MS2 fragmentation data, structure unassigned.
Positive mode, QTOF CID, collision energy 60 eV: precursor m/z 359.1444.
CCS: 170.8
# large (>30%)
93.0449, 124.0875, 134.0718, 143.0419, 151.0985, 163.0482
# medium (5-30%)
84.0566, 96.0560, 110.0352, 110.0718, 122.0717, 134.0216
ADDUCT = [M+H]+
NEUTRAL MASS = 358.1365
PRECURSOR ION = C14H18F3N6O2+
FRAGMENTS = 163.0482 C6H6F3N2+; 143.0419 C6H5F2N2+; 93.0449 C5H5N2+
FORMULA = C14H17F3N6O2
RDBE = 8
GROUPS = amide, pyrazole, trifluoromethyl
SMILES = Cc1n[nH]c(C2OCCC2NC(=O)Cn2nc(C(F)(F)F)cc2C)n1
